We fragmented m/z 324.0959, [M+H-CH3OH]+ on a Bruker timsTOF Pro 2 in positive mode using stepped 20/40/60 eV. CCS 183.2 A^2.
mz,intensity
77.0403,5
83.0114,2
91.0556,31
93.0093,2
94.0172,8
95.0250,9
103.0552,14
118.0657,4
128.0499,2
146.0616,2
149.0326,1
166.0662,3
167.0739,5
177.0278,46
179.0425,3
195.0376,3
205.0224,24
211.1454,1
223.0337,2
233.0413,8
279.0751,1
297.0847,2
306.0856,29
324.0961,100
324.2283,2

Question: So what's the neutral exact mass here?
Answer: 355.1144
Question: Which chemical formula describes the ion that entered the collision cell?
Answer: C15H13F3N3O2+
Question: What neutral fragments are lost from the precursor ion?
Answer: H2O (water) to 306.0856
Question: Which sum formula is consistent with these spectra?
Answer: C16H16F3N3O3
Question: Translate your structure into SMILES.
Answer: O=C(NCC(OC)c1ccccc1)c1ccc(OCC(F)(F)F)nn1
